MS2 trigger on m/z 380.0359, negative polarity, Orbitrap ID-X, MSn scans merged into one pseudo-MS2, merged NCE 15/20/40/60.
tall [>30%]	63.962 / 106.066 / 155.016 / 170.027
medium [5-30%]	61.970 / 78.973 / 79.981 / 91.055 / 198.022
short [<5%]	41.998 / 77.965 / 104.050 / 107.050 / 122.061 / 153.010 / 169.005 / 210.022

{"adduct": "[M-H]-", "neutral_mass": "381.0438", "formula": "C17H16ClNO5S", "smiles": "Cc1ccc(S(=O)(=O)NCC(=O)OCC(=O)c2ccccc2Cl)cc1"}
